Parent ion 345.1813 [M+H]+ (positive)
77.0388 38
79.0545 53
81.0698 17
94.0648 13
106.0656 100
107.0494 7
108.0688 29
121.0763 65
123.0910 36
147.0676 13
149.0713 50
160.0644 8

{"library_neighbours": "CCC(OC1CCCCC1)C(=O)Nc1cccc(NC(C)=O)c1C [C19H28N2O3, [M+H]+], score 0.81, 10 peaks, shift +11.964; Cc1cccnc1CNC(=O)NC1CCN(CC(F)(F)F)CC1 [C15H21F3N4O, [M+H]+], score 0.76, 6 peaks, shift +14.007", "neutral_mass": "344.1736", "formula": "C19H24N2O4", "fragments": "149.0713 C8H9N2O+, 121.0763 C7H9N2+, 106.0656 C7H8N+, 79.0545 C6H7+, 77.0388 C6H5+", "diagnostic_ions": "77.0388 = phenyl", "smiles": "CCCC(=O)Nc1cccc(NC(=O)C2CC=CCC2C(=O)O)c1C", "instrument": "Bruker timsTOF Pro 2", "collision_energy": "60 eV", "ccs": "187.5"}
